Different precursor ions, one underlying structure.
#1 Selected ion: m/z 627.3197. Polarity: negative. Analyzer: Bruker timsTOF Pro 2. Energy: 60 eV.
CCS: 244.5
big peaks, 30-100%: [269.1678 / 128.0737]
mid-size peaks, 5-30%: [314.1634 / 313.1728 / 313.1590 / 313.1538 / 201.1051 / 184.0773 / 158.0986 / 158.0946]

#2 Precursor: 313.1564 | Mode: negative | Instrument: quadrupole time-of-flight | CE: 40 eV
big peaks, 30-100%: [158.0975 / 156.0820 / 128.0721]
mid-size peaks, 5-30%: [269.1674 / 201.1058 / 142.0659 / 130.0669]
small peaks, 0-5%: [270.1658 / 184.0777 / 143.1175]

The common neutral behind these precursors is 314.1635 from 627.3197 as [2M-H]-, 314.1637 from 313.1564 as [M-H]-.
Q: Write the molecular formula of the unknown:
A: C18H22N2O3
Q: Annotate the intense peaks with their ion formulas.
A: from the [2M-H]- precursor, 269.1678 C17H21N2O-; 201.1051 C12H13N2O-; 184.0773 C12H10NO-; 158.0986 C11H12N-; 128.0737 C6H10NO2-
Q: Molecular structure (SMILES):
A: Cn1cc(CCC(=O)N2CCCC(C(=O)O)C2)c2ccccc21
